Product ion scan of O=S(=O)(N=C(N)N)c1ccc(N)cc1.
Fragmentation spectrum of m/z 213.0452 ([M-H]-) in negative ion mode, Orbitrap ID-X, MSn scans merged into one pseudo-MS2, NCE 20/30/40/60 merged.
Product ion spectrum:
61.970 19
63.962 12 O2S-
77.965 4
78.973 29
79.981 25
171.023 100
213.044 10 C7H9N4O2S-
